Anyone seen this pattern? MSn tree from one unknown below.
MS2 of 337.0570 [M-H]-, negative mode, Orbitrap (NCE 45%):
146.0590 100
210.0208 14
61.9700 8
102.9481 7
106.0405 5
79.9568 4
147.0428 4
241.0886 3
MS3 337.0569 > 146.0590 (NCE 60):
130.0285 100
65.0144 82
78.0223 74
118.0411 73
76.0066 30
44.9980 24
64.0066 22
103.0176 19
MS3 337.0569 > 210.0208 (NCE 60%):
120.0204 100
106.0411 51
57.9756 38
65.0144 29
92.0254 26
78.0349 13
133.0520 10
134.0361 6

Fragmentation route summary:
C14H11F2N4O2S- -(C7H5F2O2S)-> C7H6N4-
{"formula": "C14H12F2N4O2S", "smiles": "Cc1cc2ncc(NS(=O)(=O)Cc3cc(F)ccc3F)cn2n1"}
